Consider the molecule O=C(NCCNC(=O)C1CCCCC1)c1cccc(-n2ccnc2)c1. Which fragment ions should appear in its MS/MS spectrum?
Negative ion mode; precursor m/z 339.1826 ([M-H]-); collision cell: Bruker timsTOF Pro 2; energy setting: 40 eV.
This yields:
67.0310   32
126.0931   58
143.0615   100
186.0675   10
212.0834   9
229.1086   27
